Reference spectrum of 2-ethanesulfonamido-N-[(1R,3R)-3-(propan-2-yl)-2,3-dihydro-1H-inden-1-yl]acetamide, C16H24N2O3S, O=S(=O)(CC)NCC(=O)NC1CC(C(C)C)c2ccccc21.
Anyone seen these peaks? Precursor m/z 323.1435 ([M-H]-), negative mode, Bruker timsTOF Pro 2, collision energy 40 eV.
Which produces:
m/z 63.9628  80, 73.0416  359, 79.9813  86, 93.0022  450, 108.0125  209, 157.1023  787, 165.0332  25, 231.1510  1000, 323.1429  38
CCS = 181.2
